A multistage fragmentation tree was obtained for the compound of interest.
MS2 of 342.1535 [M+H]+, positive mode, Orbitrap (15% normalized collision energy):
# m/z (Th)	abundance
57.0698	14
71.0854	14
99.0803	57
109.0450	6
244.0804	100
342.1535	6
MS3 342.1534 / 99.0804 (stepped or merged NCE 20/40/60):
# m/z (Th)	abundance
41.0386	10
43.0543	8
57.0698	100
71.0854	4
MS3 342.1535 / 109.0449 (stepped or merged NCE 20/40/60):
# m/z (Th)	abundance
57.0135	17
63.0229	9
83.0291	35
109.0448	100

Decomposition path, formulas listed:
C17H25FNO3S+, minus C11H14FNO2S gives C6H11O+
C17H25FNO3S+, minus C10H19NO3S gives C7H6F+
FORMULA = C17H24FNO3S
SMILES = CC(C)(C)CC(=O)N(Cc1ccccc1F)C1CCS(=O)(=O)C1
